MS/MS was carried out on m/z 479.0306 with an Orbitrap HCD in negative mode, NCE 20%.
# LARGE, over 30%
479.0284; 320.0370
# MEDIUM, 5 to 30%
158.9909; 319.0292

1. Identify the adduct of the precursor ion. [M-H]-
2. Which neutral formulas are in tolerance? C21H18ClFN2O4S2 (-0.4 ppm), C17H21Cl2F3O6S (-1.9 ppm), C16H18ClF5N2O3S2 (+2.3 ppm); 266 CHNOPSFCl formulas within 5 ppm
3. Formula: C21H18ClFN2O4S2
4. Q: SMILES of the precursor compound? O=S(=O)(Nc1ccc2c(c1)N(S(=O)(=O)c1ccc(F)cc1)CCC2)c1ccccc1Cl
